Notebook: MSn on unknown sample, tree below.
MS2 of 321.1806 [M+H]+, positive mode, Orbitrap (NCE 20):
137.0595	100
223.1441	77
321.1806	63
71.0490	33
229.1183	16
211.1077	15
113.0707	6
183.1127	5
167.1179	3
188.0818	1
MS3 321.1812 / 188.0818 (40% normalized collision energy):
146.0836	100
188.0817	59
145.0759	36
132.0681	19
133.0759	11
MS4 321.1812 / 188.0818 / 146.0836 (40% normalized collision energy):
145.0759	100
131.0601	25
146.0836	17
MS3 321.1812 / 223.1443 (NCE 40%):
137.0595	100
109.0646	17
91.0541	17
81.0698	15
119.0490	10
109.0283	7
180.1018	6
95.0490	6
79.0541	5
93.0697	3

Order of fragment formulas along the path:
C17H25N2O4+, minus C5H13N2O2 gives C12H12O2+
C17H25N2O4+, minus C5H6O2 gives C12H19N2O2+
Question: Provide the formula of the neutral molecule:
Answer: C17H24N2O4
Question: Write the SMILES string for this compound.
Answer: CC(C)c1ccoc1C(=O)N1CCN(C(=O)C2CCCO2)CC1
